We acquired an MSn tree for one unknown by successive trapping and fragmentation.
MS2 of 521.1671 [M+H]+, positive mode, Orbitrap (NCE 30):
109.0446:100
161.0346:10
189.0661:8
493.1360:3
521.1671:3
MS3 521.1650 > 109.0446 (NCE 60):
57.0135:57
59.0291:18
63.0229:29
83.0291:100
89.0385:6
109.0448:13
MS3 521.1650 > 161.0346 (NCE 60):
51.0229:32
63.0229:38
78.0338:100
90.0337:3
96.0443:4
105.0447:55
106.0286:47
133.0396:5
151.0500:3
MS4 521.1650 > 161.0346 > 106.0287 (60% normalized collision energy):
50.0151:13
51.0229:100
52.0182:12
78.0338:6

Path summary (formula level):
C27H26FN4O4S+ -(C20H20N4O4S)-> C7H6F+
formula	C27H25FN4O4S
class	Benzene and substituted derivatives / Benzoic acids and derivatives
smiles	CCOC(=O)c1ccc(-n2cc(Cc3cnc(OCC)nc3)c(=O)nc2SCc2ccc(F)cc2)cc1
